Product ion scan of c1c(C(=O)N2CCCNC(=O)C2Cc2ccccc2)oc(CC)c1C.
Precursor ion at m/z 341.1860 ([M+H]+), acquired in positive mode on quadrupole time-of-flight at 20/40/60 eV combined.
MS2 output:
81.0706	3	C6H9+
105.0704	5	C8H9+
134.0970	6	C9H12N+
137.0601	100	C8H9O2+
186.0920	3	C12H12NO+
194.1183	50	C11H16NO2+
203.1187	4	C12H15N2O+
313.1913	40	C19H25N2O2+
341.1870	10	C20H25N2O3+
CCS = 179.7
